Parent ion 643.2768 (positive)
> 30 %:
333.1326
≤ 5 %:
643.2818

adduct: [2M+Na]+
formula: C17H18N4O2
precursor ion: C34H36N8NaO4+
instrument: Bruker timsTOF Pro 2
collision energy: 20 eV
ccs: 231.1
